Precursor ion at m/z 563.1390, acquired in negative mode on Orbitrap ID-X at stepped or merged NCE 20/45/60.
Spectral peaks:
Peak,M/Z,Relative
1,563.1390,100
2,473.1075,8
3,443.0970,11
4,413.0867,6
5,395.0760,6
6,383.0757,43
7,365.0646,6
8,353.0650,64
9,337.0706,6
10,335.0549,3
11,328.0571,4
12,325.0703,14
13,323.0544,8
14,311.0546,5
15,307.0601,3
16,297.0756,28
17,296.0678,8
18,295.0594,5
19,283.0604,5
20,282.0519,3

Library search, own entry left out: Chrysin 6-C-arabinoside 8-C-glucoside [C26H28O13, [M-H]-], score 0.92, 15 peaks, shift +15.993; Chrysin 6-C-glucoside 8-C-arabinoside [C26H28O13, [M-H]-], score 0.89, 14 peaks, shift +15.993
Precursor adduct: [M-H]-
Q: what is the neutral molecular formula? C26H28O14
Label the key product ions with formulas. 473.1075 C23H21O11-; 443.0970 C22H19O10-; 383.0757 C20H15O8-; 353.0650 C19H13O7-; 325.0703 C18H13O6-; 323.0544 C18H11O6-; 297.0756 C17H13O5-; 296.0678 C17H12O5-
Biosynthetic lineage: Shikimates and Phenylpropanoids > Flavonoids
SMILES: O=c1cc(-c2ccc(O)cc2)oc2c(C3OCC(O)C(O)C3O)c(O)c(C3OC(CO)C(O)C(O)C3O)c(O)c12
Compound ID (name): Schaftoside
What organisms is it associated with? Passiflora incarnata, Vitex polygama, Vitex lucens, Viola philippica and 39 more
